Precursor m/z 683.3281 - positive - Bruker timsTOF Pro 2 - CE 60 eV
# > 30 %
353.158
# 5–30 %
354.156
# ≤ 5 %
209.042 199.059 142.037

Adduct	[2M+Na]+
Formula	C17H22N4O3
Smiles	CCC(OC1CCCC1)C(=O)NCc1nc(-c2ccccn2)no1
